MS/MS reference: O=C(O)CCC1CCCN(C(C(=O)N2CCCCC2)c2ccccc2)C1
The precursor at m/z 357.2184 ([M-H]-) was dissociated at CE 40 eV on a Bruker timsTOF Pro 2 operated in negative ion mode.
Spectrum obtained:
272.129 7
244.135 75
228.140 5
216.140 100
138.091 7
77.040 3
CCS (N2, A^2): 190.3
